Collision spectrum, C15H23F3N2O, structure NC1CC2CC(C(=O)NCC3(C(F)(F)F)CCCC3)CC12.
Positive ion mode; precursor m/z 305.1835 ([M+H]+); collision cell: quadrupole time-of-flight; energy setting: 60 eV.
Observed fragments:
77.039:24%
83.030:12%
85.045:9%
91.055:63%
93.070:11%
95.030:15%
96.037:8%
103.036:14%
109.045:100%
111.061:74%
131.067:19%
